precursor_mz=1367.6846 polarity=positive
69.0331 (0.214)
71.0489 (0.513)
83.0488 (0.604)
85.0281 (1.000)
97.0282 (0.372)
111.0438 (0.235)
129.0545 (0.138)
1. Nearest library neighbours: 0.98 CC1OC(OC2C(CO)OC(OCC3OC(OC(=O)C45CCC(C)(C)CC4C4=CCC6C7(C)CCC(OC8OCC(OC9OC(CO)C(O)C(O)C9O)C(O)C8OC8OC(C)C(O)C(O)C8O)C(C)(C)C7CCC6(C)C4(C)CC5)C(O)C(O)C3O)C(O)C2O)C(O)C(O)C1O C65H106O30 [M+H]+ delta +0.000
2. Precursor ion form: [M+H]+
3. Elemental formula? C65H106O30
4. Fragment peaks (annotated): 85.0281 C4H5O2+, 83.0488 C5H7O+, 71.0489 C4H7O+
5. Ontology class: Prenol lipids
6. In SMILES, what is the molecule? CC1OC(OC2C(CO)OC(OCC3OC(OC(=O)C45CCC(C)(C)CC4C4=CCC6C7(C)CCC(OC8OCC(O)C(O)C8OC8OC(CO)C(O)C(O)C8OC8OC(C)C(O)C(O)C8O)C(C)(C)C7CCC6(C)C4(C)CC5)C(O)C(O)C3O)C(O)C2O)C(O)C(O)C1O
7. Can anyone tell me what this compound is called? Raddeanoside R8
8. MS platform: Orbitrap ID-X
9. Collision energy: NCE 60
